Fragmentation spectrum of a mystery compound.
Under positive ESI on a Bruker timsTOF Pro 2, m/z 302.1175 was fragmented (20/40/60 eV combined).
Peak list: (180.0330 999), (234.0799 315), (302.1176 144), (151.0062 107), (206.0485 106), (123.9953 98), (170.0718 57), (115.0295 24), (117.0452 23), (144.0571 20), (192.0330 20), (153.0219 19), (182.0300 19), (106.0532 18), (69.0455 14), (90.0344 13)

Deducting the [M+H]+ adduct from the precursor gives 302.1175 - 1.0073 = 301.1102 Da.
Got 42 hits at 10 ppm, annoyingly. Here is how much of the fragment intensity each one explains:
C11H17FN5O2P -0.6 ppm, 97%
C10H13F2N7O2 +1.1 ppm, 97%
C13H15N7S -2.5 ppm, 99%
C15H16ClN5 +2.7 ppm, 99%
C13H12FN7O +4.9 ppm, 95%
C15H16ClN5 or C13H15N7S? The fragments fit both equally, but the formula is C15H16ClN5 (+2.7 ppm, RDBE 10).
Sub-formulas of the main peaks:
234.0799 C12H13ClN3+, loss of C3H4N2
206.0485 C10H9ClN3+, loss of C5H8N2
180.0330 C8H7ClN3+, loss of C7H10N2
170.0718 C10H8N3+, loss of C5H9ClN2
151.0062 C7H4ClN2+, loss of C8H13N3
123.9953 C6H3ClN+, loss of C9H14N4
What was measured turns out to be Cc1nc(N2CCC(n3ccnc3)CC2)c(Cl)cc1C#N, i.e. C15H16ClN5.
